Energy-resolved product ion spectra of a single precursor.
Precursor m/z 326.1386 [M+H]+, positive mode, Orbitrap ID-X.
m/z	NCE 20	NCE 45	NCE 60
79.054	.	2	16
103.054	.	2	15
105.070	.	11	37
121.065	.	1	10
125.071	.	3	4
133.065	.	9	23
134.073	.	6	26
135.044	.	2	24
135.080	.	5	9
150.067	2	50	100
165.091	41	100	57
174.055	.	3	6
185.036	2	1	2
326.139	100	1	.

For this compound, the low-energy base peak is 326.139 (C19H20NO4+) and the high-energy base peak is 150.067 (C9H10O2+).
{"formula": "C19H19NO4", "smiles": "COc1ccc(CCNc2cc(=O)oc3ccccc23)cc1OC"}
